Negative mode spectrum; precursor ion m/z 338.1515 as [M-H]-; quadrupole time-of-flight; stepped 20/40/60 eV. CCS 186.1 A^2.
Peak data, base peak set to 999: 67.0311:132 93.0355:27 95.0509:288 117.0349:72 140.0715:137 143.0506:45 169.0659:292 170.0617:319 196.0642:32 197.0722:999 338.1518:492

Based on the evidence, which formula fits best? C19H21N3O3
Assigned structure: O=C(NCC1CCCC1O)c1oc2ccccc2c1Cn1cccn1
